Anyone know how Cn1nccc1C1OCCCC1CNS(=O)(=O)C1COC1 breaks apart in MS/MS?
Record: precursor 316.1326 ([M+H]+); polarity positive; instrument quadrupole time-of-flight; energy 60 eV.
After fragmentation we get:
77.0389, 13 = C6H5+; 80.0499, 21 = C5H6N+; 83.0611, 23 = C4H7N2+; 94.0660, 45 = C6H8N+; 95.0619, 100 = C5H7N2+; 97.0649, 18 = C6H9O+; 106.0661, 15 = C7H8N+; 107.0608, 24 = C6H7N2+; 108.0811, 24; 109.0770, 19 = C6H9N2+; 119.0610, 16 = C7H7N2+; 121.0773, 74 = C7H9N2+; 122.0840, 38 = C7H10N2+; 133.0770, 22 = C8H9N2+; 137.0718, 29 = C7H9N2O+; 167.1191, 36 = C9H15N2O+
